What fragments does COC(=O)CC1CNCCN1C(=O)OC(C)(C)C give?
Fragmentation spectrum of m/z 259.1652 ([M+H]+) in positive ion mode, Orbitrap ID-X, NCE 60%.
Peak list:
44.0496;3 | 56.0495;19 | 57.0699;12 | 83.0605;3 | 85.0761;100 | 99.0443;15 | 129.0662;2 | 159.1134;2
